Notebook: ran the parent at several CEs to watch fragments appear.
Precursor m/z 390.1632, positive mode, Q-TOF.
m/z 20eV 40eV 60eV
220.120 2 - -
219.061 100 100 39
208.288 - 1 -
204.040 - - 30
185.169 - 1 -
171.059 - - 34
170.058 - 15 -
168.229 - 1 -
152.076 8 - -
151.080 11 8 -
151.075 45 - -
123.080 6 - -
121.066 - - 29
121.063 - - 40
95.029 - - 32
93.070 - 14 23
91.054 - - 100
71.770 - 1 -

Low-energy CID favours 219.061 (C13H9F2O+), whereas high-energy CID favours 91.054 (C7H7+).
Adduct	[M+H]+
Fragments	219.061 C13H9F2O+; 95.029 C6H4F+; 91.054 C7H7+
Formula	C20H21F2N3O3
Name	4-ethyl-N-{[3-fluoro-4-(2-fluorophenoxy)phenyl]methyl}-3-oxopiperazine-1-carboxamide
Smiles	CCN1CCN(C(=O)NCc2ccc(Oc3ccccc3F)c(F)c2)CC1=O
